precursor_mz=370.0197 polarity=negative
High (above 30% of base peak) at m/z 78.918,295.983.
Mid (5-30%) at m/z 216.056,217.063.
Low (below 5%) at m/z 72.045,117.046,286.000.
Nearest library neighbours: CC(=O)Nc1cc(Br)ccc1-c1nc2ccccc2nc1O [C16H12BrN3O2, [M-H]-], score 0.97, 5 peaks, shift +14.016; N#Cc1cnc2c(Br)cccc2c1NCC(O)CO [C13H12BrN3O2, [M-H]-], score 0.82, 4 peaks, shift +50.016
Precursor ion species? [M-H]-
Deduce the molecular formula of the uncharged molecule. C17H14BrN3O2
Which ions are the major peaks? 295.983 C14H7BrN3-; 216.056 C14H6N3-; 78.918 Br-
Key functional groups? amide, benzene ring, aryl bromide
Molecular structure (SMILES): CCC(=O)Nc1cc(Br)ccc1-c1nc2ccccc2nc1O
Instrument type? Bruker timsTOF Pro 2
Collision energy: 60 eV
Collision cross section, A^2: 178.1
